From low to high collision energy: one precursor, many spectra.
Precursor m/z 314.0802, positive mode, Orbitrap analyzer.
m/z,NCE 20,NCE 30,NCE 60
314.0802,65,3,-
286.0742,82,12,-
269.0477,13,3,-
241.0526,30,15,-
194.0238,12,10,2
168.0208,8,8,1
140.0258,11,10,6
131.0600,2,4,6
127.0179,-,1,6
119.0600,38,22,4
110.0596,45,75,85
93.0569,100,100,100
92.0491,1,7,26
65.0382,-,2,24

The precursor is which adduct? [M+H]+
Determine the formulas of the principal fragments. 119.0600 C7H7N2+; 93.0569 C6H7N+; 92.0491 C6H6N+
Deduce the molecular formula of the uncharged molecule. C15H12ClN5O
Structure, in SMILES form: c1cccnc1CNC(=O)c1cn(-c2cccc(Cl)c2)nn1
